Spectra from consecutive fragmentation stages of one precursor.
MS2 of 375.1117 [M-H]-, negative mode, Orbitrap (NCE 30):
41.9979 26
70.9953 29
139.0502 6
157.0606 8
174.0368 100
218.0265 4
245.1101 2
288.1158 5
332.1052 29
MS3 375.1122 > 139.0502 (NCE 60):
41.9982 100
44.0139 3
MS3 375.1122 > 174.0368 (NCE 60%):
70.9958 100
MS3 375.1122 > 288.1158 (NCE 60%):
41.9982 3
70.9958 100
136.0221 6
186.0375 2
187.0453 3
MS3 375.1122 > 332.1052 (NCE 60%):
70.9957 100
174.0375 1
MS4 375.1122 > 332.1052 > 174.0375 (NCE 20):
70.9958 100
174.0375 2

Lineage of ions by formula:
C17H19N4O4S- -(C11H12N2O2S)-> C6H7N2O2-
C17H19N4O4S- -(C2HNO3)-> C15H18N3OS-
C17H19N4O4S- -(CHNO)-> C16H18N3O3S- -(C6H10N2O3)-> C10H8NS-
Question: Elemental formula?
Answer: C17H20N4O4S
Question: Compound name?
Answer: EiM08-03954
Question: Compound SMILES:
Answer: Cc1nc(-c2ccccc2)sc1C(=O)NC(CCCNC(N)=O)C(=O)O
